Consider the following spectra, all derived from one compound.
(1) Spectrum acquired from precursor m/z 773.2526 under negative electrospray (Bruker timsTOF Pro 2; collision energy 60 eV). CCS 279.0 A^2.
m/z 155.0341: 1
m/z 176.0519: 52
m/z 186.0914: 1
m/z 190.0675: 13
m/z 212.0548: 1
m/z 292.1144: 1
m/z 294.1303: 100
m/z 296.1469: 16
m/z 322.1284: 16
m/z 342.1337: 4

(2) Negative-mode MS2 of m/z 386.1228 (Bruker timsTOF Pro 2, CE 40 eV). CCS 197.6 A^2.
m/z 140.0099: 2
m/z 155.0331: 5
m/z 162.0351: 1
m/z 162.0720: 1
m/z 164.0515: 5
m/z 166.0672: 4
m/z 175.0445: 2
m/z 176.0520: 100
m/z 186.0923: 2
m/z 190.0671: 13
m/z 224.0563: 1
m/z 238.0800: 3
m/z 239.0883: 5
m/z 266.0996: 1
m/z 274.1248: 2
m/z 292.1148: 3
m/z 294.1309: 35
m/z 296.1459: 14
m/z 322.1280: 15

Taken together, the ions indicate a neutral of 387.1299 from 773.2526 as [2M-H]-; 387.1301 from 386.1228 as [M-H]-.
formula	C21H22FNO3S
fragments	from the [2M-H]- precursor, 342.1337 C20H21FNOS-; 294.1303 C19H17FNO-; 190.0675 C11H9FNO-; 176.0519 C10H7FNO-
smiles	CSCc1cc(C(=O)N2CCC(C(=O)O)(c3ccccc3)CC2)ccc1F
